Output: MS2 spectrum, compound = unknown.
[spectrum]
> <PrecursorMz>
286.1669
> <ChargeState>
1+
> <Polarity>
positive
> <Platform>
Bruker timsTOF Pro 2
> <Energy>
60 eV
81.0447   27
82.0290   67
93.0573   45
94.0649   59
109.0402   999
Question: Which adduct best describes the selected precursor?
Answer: [M+H]+
Question: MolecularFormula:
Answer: C15H19N5O
Question: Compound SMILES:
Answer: Cn1cc(C(=O)N2CCN(Cc3cccnc3)CC2)cn1
Question: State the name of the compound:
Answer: 1-(1-methyl-1H-pyrazole-4-carbonyl)-4-[(pyridin-3-yl)methyl]piperazine
